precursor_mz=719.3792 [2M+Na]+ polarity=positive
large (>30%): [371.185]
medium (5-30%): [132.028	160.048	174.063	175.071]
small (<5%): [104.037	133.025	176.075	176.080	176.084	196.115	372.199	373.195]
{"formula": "C21H24N4O", "name": "N-[(3,5-dimethylphenyl)(pyridin-3-yl)methyl]-N-ethyl-1-methyl-1H-imidazole-4-carboxamide", "smiles": "CCN(C(=O)c1cn(C)cn1)C(c1cccnc1)c1cc(C)cc(C)c1", "instrument": "Bruker timsTOF Pro 2", "collision_energy": "60 eV", "ccs": "283.6"}
